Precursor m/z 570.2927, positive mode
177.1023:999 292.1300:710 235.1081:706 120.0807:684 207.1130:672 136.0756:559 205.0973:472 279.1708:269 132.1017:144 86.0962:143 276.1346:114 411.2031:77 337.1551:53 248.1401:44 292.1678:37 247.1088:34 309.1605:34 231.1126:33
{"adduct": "[M+H]+", "neutral_mass": "569.2849", "formula": "C29H39N5O7", "precursor_ion": "C29H40N5O7+", "fragments": "292.1300 C14H18N3O4+; 235.1081 C12H15N2O3+; 207.1130 C11H15N2O2+; 177.1023 C10H13N2O+; 120.0807 C8H10N+", "class": "Amino acids, peptides, and analogues", "smiles": "C(=O)(CNC(=O)C(C)NC(=O)C(N)Cc1ccc(O)cc1)NC(Cc1ccccc1)C(=O)NC(CC(C)C)C(=O)O", "name": "DADLE", "instrument": "Orbitrap ID-X", "collision_energy": "NCE 30%"}
